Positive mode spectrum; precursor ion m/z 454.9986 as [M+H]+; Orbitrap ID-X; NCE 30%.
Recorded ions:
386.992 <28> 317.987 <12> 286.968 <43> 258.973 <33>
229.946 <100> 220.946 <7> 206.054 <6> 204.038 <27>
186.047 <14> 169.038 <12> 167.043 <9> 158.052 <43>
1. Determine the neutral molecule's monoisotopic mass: 453.9914
2. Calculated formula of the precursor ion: C14H12F4IN4O+
3. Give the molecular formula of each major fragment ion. 286.968 C9H8IN2O+, 258.973 C8H8IN2+, 229.946 C7H5IN+, 206.054 C7H7F3N3O+, 204.038 C7H5F3N3O+, 186.047 C7H6F2N3O+, 169.038 C5H5F4N2+, 158.052 C6H6F2N3+
4. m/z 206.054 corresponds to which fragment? C7H7F3N3O+
5. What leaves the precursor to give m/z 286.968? C5H4F4N2
6. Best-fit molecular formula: C14H11F4IN4O
7. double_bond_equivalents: 9
8. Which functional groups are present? amide; benzene ring; pyrazole
9. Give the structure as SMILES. O=C(Cn1nc(C(F)F)cc1C(F)F)NN=Cc1cccc(I)c1
